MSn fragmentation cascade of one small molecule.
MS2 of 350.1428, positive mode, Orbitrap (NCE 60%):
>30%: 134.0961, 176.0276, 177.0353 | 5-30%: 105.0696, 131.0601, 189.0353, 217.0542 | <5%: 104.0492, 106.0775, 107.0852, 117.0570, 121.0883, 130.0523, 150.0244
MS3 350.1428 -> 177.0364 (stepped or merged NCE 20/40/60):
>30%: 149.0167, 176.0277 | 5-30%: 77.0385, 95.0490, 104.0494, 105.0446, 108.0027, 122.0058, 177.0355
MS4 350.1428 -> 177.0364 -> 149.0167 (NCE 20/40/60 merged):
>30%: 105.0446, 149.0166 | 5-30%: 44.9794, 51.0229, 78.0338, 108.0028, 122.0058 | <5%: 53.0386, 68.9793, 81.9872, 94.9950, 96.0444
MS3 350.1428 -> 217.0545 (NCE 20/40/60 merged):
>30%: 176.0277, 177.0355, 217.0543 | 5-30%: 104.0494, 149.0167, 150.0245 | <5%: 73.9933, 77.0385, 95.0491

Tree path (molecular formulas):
C19H20N5S+ -(C11H13N2)-> C8H7N3S+ -(CH2N)-> C7H5N2S+
C19H20N5S+ -(C9H11N)-> C10H9N4S+
{"adduct": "[M+H]+", "formula": "C19H19N5S", "smiles": "Cc1ccc(NCc2nnc(SCC#N)n2-c2ccccc2)c(C)c1"}
